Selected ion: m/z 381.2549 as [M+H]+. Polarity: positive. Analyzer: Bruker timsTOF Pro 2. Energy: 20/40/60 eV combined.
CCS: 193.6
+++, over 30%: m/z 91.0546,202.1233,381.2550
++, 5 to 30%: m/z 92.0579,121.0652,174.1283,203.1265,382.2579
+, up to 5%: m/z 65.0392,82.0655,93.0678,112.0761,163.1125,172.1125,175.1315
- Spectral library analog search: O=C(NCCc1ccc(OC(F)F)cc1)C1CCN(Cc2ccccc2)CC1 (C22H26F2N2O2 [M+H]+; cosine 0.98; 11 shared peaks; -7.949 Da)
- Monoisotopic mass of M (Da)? 380.2464
- Possible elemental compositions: C14H33FN8OS (-1.5 ppm), C23H37ClO2 (-1.5 ppm), C24H32N2O2 (+3.3 ppm), C21H36N2O2S (-5.6 ppm), C19H30F2N6 (-6.3 ppm); 33 CHNOPSFCl formulas within 10 ppm
- Suggest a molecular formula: C24H32N2O2
- Interpreted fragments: 202.1233 C13H16NO+, 174.1283 C12H16N+, 91.0546 C7H7+
- Diagnostic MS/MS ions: 91.0546 = benzyl/tropylium
- Give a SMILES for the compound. CC(C)Oc1ccc(CCNC(=O)C2CCN(Cc3ccccc3)CC2)cc1
